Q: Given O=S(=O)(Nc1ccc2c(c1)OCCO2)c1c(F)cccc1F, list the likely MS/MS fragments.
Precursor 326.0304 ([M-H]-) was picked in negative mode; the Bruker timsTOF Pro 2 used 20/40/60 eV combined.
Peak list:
326.0314 100
249.9987 45
186.0362 33
277.9929 33
93.0151 26
199.0433 24
297.9999 20
113.0215 17
158.0418 15
242.0627 12
214.0307 11
306.0240 10
138.0351 7
222.0034 6
166.0301 5
258.0570 4
Collision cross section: 168.7
